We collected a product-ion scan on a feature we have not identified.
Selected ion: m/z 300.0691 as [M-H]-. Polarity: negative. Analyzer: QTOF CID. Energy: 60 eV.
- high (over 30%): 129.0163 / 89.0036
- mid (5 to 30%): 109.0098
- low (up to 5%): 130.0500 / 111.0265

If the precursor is [M-H]-, then M = 300.0691 + 1.0073 = 301.0764 Da.
45 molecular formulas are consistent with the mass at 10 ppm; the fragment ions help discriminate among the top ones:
C13H13F2NO5 +0.7 ppm, 100%
C16H12FNO4 +4.5 ppm, 100%
C11H10F3N5O2 -7.6 ppm, 100%
Both C13H13F2NO5 and C16H12FNO4 annotate the same product ions, yet the formula is C13H13F2NO5 (+0.7 ppm, RDBE 7).
With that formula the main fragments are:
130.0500 C5H8NO3-, loss of C8H4F2O2
129.0163 C6H3F2O-, loss of C7H9NO4
109.0098 C6H2FO-, loss of C7H10FNO4
89.0036 C6HO-, loss of C7H11F2NO4
This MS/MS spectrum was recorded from O=C(O)C1CN(C(=O)COc2ccc(F)cc2F)CCO1, which has the formula C13H13F2NO5.
